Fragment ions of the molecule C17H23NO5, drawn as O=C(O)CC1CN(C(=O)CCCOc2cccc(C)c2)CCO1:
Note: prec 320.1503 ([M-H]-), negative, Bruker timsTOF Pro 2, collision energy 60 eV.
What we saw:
107.0502 = 100
92.0271 = 6
106.0427 = 5
